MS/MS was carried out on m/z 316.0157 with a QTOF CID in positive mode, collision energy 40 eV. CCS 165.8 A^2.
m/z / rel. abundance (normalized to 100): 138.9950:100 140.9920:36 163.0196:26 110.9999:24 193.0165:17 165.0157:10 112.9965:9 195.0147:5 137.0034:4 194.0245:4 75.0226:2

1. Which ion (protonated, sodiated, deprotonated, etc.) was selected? [M+H]+
2. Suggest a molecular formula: C11H10ClN3O4S
3. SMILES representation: NC(=O)CS(=O)(=O)Cc1noc(-c2ccc(Cl)cc2)n1
4. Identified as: 2-{[5-(4-chlorophenyl)-1,2,4-oxadiazol-3-yl]methanesulfonyl}acetamide
